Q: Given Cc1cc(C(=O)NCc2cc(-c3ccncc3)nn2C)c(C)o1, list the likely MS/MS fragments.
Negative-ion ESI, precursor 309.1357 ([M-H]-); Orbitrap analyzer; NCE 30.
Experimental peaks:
over 30%: 54.0347, 150.0561 [C8H8NO2-], 158.0725 [C9H8N3-], 294.1130 [C16H14N4O2-], 309.1365 [C17H17N4O2-]
5 to 30%: 95.0502 [C6H7O-], 122.0248 [C6H4NO2-], 137.0483 [C7H7NO2-]
